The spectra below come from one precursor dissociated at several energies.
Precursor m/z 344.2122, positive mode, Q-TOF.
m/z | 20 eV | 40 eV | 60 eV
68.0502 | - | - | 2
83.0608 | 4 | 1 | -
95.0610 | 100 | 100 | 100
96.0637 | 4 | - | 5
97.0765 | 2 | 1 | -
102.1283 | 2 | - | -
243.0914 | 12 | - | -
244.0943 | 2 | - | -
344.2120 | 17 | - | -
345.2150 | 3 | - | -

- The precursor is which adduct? [M+H]+
- Chemical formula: C15H29N5O2S
- Predicted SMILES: C1CN(S(=O)(=O)N(CCC)CCC)CCN1Cc1ccnn1C
